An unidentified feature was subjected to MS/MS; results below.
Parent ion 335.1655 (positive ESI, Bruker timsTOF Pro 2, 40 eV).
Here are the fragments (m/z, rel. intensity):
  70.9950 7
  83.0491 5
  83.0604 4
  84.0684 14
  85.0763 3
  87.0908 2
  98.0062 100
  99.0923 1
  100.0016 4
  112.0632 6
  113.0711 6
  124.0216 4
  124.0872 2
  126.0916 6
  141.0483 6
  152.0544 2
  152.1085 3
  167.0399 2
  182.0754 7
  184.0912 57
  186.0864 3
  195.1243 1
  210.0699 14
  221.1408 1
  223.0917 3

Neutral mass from [M+H]+: 335.1655 - 1.0073 = 334.1582 Da.
Accurate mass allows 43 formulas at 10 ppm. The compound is C15H22N6OS (+1.9 ppm, 8 rings plus double bonds).
Fragment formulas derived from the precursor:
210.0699 C9H12N3OS+, loss of C6H11N3
184.0912 C8H14N3S+, loss of C7H9N3O
182.0754 C8H12N3S+, loss of C7H11N3O
98.0062 C4H4NS+, loss of C11H19N5O
84.0684 C4H8N2+, loss of C11H15N4OS
Substructure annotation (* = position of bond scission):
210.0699 *C(=O)N1CCN(Cc2cscn2)CC1
184.0912 *N1CCN(Cc2cscn2)CC1
182.0754 *N1CCN(Cc2cscn2)CC1
98.0062 *Cc1cscn1
Top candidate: 3-methyl-1-{4-[(1,3-thiazol-4-yl)methyl]piperazin-1-yl}-2-(1H-1,2,4-triazol-1-yl)butan-1-one, C15H22N6OS, SMILES CC(C)C(C(=O)N1CCN(Cc2cscn2)CC1)n1cncn1
Caveat: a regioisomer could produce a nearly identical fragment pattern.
